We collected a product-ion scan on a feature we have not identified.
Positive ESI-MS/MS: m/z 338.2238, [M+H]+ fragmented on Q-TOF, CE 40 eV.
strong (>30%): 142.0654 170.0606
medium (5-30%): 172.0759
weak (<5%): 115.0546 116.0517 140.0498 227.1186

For [M+H]+ the neutral molecule weighs 338.2238 - 1.0073 = 337.2165.
Candidate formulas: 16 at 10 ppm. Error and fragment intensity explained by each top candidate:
C18H28FN3O2 -0.1 ppm, 3%
C13H29ClFN7 +2.4 ppm, 57%
C21H27N3O +3.3 ppm, 99%
C11H25F2N9O +4.5 ppm, 7%
C14H24FN9 +7.9 ppm, 37%
C21H27N3O explains the most fragment signal, so it is taken as the formula (+3.3 ppm, 10 rings plus double bonds).
The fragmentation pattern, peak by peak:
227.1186 C14H15N2O+, loss of C7H13N
172.0759 C11H10NO+, loss of C10H18N2
170.0606 C11H8NO+, loss of C10H20N2
142.0654 C10H8N+, loss of C11H20N2O
Candidate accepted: Cc1nc2ccccc2cc1C(=O)N1CCCN(C2CCCC2)CC1, C21H27N3O.
